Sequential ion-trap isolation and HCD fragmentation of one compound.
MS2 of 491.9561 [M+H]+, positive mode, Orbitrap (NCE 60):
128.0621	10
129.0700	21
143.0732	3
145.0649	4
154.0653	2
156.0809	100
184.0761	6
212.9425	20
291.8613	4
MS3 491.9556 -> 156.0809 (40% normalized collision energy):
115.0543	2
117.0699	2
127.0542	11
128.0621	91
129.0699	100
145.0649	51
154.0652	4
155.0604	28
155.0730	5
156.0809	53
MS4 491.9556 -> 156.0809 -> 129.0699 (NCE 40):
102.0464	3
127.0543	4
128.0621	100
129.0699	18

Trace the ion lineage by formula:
C19H16Br2N3O3+ -(C8H6Br2N2O3)-> C11H10N+ -(CHN)-> C10H9+
What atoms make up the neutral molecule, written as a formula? C19H15Br2N3O3
Compound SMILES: O=C(CNc1ccc2ccccc2c1)NN=Cc1cc(Br)c(O)c(Br)c1O
